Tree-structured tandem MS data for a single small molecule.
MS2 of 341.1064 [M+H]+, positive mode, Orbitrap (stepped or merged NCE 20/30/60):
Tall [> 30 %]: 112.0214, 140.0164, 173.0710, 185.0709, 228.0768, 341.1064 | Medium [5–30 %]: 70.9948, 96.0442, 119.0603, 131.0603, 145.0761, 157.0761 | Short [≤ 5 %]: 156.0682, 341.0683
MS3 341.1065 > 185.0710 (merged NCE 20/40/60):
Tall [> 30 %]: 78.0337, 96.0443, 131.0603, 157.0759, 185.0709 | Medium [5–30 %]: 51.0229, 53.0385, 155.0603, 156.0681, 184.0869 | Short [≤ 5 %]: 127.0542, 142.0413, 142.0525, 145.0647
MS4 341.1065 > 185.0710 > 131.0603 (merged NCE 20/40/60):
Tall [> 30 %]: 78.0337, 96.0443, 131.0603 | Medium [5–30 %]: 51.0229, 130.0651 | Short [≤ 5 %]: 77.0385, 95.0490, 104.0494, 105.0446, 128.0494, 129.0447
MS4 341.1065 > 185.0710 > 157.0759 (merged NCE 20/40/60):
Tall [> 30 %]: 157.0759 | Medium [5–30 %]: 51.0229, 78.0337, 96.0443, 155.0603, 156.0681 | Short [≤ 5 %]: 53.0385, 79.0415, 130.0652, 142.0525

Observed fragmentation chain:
C17H17N4O2S+ -(C6H8N2OS)-> C11H9N2O+ -(C3H2O)-> C8H7N2+
C17H17N4O2S+ -(C6H8N2OS)-> C11H9N2O+ -(CO)-> C10H9N2+
Formula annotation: C17H16N4O2S. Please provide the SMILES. Cc1nc(C)c(C(=O)N2CCc3nc4ccccn4c(=O)c3C2)s1.
